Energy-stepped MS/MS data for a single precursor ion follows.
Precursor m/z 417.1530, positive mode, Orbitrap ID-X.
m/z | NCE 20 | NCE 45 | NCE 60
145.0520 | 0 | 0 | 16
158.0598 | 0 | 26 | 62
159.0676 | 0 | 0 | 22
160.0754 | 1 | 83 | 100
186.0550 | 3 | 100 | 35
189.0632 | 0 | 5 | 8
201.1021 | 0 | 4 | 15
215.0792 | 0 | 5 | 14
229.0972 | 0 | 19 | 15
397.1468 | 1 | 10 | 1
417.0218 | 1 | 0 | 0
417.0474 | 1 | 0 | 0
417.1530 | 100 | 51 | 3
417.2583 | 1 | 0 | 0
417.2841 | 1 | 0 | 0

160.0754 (C10H10NO+) becomes the base peak at high energy, while 417.1530 (C21H20F3N4O2+) holds that role at low energy.
How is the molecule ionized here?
[M+H]+
Annotate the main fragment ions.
229.0972 C13H13N2O2+, 215.0792 C10H10F3N2+, 201.1021 C12H13N2O+, 186.0550 C11H8NO2+, 160.0754 C10H10NO+, 158.0598 C10H8NO+
Empirical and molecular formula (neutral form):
C21H19F3N4O2
Proposed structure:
COc1ccc2nccc(C(=O)N3CCN(c4ccc(C(F)(F)F)cn4)CC3)c2c1
